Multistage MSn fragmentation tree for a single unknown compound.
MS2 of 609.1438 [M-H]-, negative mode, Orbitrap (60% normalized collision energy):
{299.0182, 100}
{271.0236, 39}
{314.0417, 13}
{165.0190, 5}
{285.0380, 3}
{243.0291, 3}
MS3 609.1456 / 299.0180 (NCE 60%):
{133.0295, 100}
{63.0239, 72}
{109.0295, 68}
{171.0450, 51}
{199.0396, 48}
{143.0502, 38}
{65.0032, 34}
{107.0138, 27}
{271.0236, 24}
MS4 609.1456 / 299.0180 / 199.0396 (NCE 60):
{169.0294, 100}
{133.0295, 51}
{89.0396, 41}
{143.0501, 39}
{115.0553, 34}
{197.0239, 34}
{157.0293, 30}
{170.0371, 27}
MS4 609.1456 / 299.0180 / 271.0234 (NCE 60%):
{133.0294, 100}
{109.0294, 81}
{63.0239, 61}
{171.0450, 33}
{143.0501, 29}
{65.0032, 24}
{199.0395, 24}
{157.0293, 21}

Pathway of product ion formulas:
C27H29O16-, minus C12H22O9 gives C15H7O7-, minus CO gives C14H7O6-
FORMULA: C27H30O16
CLASS: Phenylpropanoids and polyketides > Flavonoids > Flavonoid glycosides
SMILES: COc1cc(O)c2c(=O)c(OC3OC(CO)C(O)C(O)C3OC3OCC(O)C(O)C3O)c(-c3ccc(O)c(O)c3)oc2c1
